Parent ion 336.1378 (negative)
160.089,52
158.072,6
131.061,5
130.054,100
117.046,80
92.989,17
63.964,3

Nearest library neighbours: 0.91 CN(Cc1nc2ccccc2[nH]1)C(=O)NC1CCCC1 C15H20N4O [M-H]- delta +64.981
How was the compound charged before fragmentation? [M-H]-
Candidate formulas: C11H24ClN7OS (-0.2 ppm), C16H23N3O3S (-2.8 ppm), C14H17F2N7O (-3.5 ppm), C11H21ClFN7O2 (+6.4 ppm); 48 CHNOPSFCl formulas within 10 ppm
Which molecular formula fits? C16H23N3O3S
Record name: N-[(1H-1,3-benzodiazol-2-yl)methyl]-1-(1-methoxycyclopentyl)-N-methylmethanesulfonamide
Resolved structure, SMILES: COC1(CS(=O)(=O)N(C)Cc2nc3ccccc3[nH]2)CCCC1
Which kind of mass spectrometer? Bruker timsTOF Pro 2
Collision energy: 60 eV
Collision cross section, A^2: 175.3
